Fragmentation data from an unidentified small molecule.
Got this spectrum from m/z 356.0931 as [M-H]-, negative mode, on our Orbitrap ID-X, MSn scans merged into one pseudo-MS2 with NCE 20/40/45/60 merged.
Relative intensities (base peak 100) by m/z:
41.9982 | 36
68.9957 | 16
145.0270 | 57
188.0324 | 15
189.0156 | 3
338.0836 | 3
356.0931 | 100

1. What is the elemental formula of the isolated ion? C17H17F3NO2S-
2. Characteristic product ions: 41.9982 = cyanate
3. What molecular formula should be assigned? C17H18F3NO2S
4. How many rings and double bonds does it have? 8
5. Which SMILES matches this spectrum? O=C(NCCC(CCO)c1ccsc1)c1cccc(C(F)(F)F)c1
